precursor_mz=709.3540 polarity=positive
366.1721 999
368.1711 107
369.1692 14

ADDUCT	[2M+Na]+
FORMULA	C17H29NO4S
FRAGMENTS	366.1721 C17H29NNaO4S+
RDBE	4
INSTRUMENT	Bruker timsTOF Pro 2
COLLISION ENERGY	60 eV
CCS	260.1
